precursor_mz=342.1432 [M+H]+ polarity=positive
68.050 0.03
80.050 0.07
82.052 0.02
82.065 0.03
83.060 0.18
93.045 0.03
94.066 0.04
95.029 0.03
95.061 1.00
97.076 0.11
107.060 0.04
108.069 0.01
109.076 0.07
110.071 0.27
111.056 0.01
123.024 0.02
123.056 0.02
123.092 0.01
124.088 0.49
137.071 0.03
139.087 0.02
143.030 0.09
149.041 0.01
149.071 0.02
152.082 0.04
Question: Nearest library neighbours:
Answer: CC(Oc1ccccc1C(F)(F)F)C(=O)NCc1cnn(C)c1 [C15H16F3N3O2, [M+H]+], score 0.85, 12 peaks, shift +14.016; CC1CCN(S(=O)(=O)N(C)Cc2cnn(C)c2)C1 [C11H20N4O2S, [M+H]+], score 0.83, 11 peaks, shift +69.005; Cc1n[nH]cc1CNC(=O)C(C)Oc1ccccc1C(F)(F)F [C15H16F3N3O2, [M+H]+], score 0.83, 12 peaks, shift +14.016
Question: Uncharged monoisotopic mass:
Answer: 341.1351
Question: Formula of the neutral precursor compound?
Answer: C16H18F3N3O2
Question: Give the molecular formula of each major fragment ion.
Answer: 143.030 C7H5F2O+; 110.071 C5H8N3+; 97.076 C5H9N2+; 95.061 C5H7N2+; 83.060 C4H7N2+
Question: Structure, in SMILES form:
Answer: CC(Oc1ccccc1C(F)(F)F)C(=O)N(C)Cc1cnn(C)c1
Question: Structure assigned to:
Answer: N-methyl-N-[(1-methyl-1H-pyrazol-4-yl)methyl]-2-[2-(trifluoromethyl)phenoxy]propanamide
Question: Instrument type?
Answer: Bruker timsTOF Pro 2
Question: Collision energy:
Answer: 60 eV
Question: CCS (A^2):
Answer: 172.1
